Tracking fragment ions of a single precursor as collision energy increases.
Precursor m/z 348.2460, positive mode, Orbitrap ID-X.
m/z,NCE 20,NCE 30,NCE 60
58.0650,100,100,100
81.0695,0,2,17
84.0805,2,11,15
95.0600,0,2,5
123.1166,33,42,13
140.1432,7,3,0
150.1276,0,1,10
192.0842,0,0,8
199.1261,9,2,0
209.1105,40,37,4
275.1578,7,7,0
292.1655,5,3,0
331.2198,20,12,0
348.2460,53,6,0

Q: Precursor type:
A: [M+H]+
Q: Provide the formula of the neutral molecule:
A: C20H33N3S
Q: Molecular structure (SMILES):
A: CCCCc1ccc(NC(=S)NC2CC(C)(C)NC(C)(C)C2)cc1
